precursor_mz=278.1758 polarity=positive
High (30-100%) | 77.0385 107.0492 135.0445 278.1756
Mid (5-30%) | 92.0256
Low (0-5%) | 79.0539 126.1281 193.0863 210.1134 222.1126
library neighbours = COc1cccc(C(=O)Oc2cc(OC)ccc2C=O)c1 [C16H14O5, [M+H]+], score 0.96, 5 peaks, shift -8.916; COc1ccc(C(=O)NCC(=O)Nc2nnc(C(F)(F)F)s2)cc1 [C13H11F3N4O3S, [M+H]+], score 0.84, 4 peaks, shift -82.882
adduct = [M+H]+
candidate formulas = C9H23N7OS (+0.2 ppm), C13H24FNO4 (-1.5 ppm), C16H23NO3 (+2.6 ppm), C9H20FN7O2 (+8.2 ppm); 9 CHNOPSFCl formulas within 10 ppm
formula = C16H23NO3
precursor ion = C16H24NO3+
fragments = 193.0863 C11H13O3+, 135.0445 C8H7O2+, 107.0492 C7H7O+, 92.0256 C6H4O+, 77.0385 C6H5+
groups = amide; methoxy; benzene ring
smiles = COc1cccc(C(=O)N2CCCOC(C(C)C)C2)c1
instrument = Bruker timsTOF Pro 2
collision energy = stepped 20/40/60 eV
ccs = 164.3
